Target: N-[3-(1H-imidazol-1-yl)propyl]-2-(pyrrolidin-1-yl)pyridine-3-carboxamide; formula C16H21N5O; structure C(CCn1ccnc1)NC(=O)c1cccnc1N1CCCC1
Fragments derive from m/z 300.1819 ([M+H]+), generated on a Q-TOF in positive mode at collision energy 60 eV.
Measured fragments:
78.0337 (149), 103.0543 (82), 118.0525 (88), 128.0495 (165), 130.0654 (518), 142.0532 (99), 147.0557 (102), 155.0606 (153), 156.0686 (726), 157.0764 (999), 175.0869 (242)
Ion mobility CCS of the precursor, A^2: 165.2
